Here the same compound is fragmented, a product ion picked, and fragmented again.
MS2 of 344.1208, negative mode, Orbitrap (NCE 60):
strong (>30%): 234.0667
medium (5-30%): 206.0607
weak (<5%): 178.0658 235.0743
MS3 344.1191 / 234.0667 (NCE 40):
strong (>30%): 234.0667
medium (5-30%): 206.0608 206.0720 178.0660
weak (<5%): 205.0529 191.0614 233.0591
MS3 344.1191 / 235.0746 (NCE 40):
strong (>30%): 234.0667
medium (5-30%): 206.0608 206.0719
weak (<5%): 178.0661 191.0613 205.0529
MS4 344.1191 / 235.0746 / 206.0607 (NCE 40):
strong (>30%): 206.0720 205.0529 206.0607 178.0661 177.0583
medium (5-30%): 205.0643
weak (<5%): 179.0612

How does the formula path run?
C21H15FN3O-, minus C7H7F gives C14H8N3O-
C21H15FN3O-, minus C7H6F gives C14H9N3O-, minus HN2 gives C14H8NO-
adduct: [M-H]-
formula: C21H16FN3O
smiles: Fc1ccc(COc2cccc(-c3[nH]ncc3-c3ccncc3)c2)cc1
name: LolCDE-IN-1
